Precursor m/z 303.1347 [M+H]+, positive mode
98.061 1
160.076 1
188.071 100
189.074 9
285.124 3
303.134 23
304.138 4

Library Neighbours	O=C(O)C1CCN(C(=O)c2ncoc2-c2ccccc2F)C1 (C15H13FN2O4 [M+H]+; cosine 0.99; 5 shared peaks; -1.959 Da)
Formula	C16H18N2O4
Rdbe	9
Groups	carboxylic acid; amide; lactam; benzene ring; pyrrolidine
Smiles	O=C(O)C1CCN(C(=O)c2cccc(N3CCCC3=O)c2)C1
Instrument	Bruker timsTOF Pro 2
Collision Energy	20 eV
Ccs	171.9
